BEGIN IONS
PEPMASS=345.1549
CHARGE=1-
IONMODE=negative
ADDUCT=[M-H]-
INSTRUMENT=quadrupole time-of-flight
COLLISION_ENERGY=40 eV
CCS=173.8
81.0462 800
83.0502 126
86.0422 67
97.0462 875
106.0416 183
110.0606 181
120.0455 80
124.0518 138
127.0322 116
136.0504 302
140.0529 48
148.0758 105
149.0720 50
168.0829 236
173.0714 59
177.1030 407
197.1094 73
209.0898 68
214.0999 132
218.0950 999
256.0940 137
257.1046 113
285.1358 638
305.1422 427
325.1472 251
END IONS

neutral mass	346.1617
precursor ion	C15H20F3N4O2-
fragments	325.1472 C15H19F2N4O2-; 305.1422 C15H18FN4O2-; 285.1358 C15H17N4O2-; 218.0950 C11H12N3O2-; 177.1030 C10H13N2O-; 168.0829 C9H11FNO-; 136.0504 C6H6N3O-; 81.0462 C4H5N2-
neutral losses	FH (hydrogen fluoride) to 325.1472
formula	C15H21F3N4O2
rdbe	6
groups	amide; piperidine; pyrazole; trifluoromethyl
smiles	CCN(CC(F)(F)F)C(=O)C1CCCN(C(=O)c2cn[nH]c2C)C1
name	N-ethyl-1-(5-methyl-1H-pyrazole-4-carbonyl)-N-(2,2,2-trifluoroethyl)piperidine-3-carboxamide
